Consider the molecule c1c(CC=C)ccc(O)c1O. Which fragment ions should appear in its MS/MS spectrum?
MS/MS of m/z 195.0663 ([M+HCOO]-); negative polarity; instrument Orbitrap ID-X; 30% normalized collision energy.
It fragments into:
73.0291 100
121.0292 72
41.0029 70
195.0654 21
151.0764 7
